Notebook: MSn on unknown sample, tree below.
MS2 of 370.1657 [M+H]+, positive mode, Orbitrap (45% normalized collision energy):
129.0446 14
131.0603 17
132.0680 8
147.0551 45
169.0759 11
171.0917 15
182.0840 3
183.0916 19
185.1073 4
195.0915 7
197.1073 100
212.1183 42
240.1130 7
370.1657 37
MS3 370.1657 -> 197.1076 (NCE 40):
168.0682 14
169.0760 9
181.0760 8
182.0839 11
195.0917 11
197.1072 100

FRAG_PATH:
C22H20N5O+ -(C9H7N3O)-> C13H13N2+
Question: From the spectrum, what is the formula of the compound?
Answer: C22H19N5O
Question: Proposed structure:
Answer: O=C(c1cnc2ccccc2n1)N1CCC(c2ccc3cccnc3n2)CC1
Question: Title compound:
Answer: 2-[1-(quinoxaline-2-carbonyl)piperidin-4-yl]-1,8-naphthyridine
